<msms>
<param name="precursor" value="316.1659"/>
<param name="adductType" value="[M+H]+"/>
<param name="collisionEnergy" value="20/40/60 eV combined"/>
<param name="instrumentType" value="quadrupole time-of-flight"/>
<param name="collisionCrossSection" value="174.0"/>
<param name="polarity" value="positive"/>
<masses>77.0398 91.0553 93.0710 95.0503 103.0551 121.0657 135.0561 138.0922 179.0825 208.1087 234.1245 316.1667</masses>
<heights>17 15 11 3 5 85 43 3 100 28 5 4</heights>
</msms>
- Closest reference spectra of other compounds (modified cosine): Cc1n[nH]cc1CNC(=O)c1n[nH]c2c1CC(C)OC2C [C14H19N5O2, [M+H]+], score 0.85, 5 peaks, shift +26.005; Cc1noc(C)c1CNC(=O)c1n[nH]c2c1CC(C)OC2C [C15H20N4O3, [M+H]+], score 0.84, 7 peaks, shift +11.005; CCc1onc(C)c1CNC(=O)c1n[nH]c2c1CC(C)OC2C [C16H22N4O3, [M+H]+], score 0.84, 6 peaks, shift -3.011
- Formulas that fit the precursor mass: C17H21N3O3 (+1.1 ppm), C15H23F2N3S (+1.7 ppm), C11H22N7O2P (+4.3 ppm), C12H27F2N3S2 (-9.0 ppm); 34 CHNOPSFCl formulas within 10 ppm
- Molecular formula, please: C17H21N3O3
- Which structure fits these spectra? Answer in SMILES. [nH]1nc(C(=O)N2CCCc3occc3C2)c2c1C(C)OC(C)C2
